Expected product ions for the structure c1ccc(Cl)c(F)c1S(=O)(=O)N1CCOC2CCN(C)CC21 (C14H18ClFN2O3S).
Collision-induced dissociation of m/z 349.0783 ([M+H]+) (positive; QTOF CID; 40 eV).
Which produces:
82.066 <112> 83.074 <100> 84.081 <65> 94.066 <84> 96.082 <295> 97.089 <109> 98.097 <120> 111.093 <79> 112.076 <42> 114.092 <39> 125.107 <207> 128.991 <107> 137.108 <346> 155.119 <263> 156.126 <131> 156.997 <128> 192.953 <999> 235.994 <507> 266.006 <112> 349.079 <752>
Ion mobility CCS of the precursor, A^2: 177.2
